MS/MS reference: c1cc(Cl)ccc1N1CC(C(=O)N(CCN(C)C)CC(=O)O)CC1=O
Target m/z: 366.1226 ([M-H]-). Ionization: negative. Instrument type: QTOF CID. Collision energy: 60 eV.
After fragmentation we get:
84.0454 62
97.0288 73
98.0602 404
111.0331 380
112.0419 262
122.0611 126
126.0125 337
138.0570 73
145.0980 250
150.0116 1000
157.0485 74
183.1129 74
192.0214 284
